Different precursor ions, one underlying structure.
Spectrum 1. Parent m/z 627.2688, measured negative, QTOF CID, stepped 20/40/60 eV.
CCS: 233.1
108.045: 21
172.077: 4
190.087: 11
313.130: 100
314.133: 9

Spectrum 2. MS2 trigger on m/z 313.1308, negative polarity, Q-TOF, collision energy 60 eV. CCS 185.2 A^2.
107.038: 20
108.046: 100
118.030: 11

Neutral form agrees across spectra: 314.1380 from 627.2688 as [2M-H]-, 314.1381 from 313.1308 as [M-H]-.
formula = C16H18N4O3
fragments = from the [2M-H]- precursor, 313.130 C16H17N4O3-; 190.087 C11H12NO2-; 172.077 C11H10NO-; 108.045 C6H6NO-
smiles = Cn1cc(N2CC(C(=O)Nc3ccccc3O)CCC2=O)cn1
